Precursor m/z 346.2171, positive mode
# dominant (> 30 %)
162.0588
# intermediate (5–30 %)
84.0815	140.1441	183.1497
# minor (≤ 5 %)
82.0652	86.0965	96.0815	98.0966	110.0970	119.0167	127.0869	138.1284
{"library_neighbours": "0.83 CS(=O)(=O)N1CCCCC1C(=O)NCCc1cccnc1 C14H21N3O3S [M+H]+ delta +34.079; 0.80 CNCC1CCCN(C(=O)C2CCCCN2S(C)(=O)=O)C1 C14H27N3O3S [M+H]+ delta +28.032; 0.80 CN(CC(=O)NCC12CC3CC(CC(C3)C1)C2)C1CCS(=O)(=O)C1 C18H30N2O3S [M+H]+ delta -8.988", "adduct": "[M+H]+", "formula": "C16H31N3O3S", "diagnostic_ions": "84.0815 = tetrahydropyridinium (piperidine type)", "smiles": "CN(CC(=O)NC1CCN(CC(C)C)CC1)C1CCS(=O)(=O)C1", "instrument": "Bruker timsTOF Pro 2", "collision_energy": "60 eV", "ccs": "183.1"}
